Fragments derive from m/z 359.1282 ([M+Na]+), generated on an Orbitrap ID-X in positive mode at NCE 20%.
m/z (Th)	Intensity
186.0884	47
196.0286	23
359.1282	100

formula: C16H18F2N4O2
fragments: 186.0884 C10H13NNaO+
smiles: CC1COc2ccccc2CN1C(=O)Nc1ccn(CC(F)F)n1
